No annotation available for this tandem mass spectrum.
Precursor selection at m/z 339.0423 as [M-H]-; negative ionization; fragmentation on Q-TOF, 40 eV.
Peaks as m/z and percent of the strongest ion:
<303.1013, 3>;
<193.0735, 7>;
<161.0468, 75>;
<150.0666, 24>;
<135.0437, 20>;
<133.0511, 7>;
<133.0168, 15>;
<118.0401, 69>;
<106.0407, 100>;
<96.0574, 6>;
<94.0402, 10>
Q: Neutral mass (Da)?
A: 340.0494
Q: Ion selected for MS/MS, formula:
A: C14H13Cl2N4O2-
Q: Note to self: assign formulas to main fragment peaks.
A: 161.0468 C7H5N4O-; 150.0666 C7H8N3O-; 118.0401 C6H4N3-; 106.0407 C5H4N3-; 94.0402 C4H4N3-
Q: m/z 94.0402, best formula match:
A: C4H4N3-
Q: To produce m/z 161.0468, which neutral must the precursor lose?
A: C7H8Cl2O
Q: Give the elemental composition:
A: C14H14Cl2N4O2
Q: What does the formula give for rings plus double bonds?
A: 9
Q: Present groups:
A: amide; methoxy; benzene ring; pyrrolidine; aryl chloride
Q: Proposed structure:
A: COC1CC(c2ncn[nH]2)N(C(=O)c2cccc(Cl)c2Cl)C1
